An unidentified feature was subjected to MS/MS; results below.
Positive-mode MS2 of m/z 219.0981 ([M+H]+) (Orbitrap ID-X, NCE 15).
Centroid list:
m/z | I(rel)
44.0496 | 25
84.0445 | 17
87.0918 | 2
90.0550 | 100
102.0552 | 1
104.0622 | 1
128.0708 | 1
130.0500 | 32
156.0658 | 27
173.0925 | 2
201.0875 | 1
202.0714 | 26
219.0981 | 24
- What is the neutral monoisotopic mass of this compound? 218.0903
- Elemental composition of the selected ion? C8H15N2O5+
- Base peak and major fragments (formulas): 202.0714 C8H12NO5+; 156.0658 C7H10NO3+; 130.0500 C5H8NO3+; 90.0550 C3H8NO2+; 84.0445 C4H6NO+; 44.0496 C2H6N+
- Peak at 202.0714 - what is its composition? C8H12NO5+
- Which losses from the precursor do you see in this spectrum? H3N (ammonia) to 202.0714; C5H7NO3 (pyroglutamic acid) to 90.0550
- What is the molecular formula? C8H14N2O5
- Determine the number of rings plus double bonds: 3
- Identify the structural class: Organic acids and derivatives > Carboxylic acids and derivatives > Amino acids, peptides, and analogues
- Groups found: carboxylic acid, amide, primary amine
- Assigned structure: CC(NC(=O)CCC(N)C(=O)O)C(=O)O
- Can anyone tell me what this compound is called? Gamma-Glutamylalanine
